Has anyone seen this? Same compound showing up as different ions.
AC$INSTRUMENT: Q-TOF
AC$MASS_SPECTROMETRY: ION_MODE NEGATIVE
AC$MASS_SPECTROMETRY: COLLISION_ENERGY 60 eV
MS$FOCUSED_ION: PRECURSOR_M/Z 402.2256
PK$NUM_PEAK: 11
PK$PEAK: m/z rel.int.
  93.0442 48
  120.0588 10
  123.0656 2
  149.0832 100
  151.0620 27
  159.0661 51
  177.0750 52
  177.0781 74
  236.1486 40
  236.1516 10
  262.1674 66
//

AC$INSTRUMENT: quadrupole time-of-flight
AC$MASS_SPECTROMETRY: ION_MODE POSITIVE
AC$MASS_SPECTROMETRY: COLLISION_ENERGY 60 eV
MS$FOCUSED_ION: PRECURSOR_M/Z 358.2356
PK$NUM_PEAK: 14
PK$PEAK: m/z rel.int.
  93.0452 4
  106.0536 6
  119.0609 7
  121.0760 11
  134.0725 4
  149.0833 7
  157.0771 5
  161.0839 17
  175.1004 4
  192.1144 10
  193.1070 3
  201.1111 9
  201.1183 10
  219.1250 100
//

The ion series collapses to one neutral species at 357.2274 from 402.2256 as [M+HCOO]-, 357.2283 from 358.2356 as [M+H]+.
FORMULA	C18H27N7O
FRAGMENTS	from the [M+H]+ precursor, 219.1250 C11H15N4O+; 192.1144 C10H14N3O+; 161.0839 C8H9N4+; 121.0760 C7H9N2+; 119.0609 C7H7N2+
SMILES	c1(C2CC(Nc3cc(N4CC(O)CC4CN(C)C)ncn3)C2)ncc[nH]1
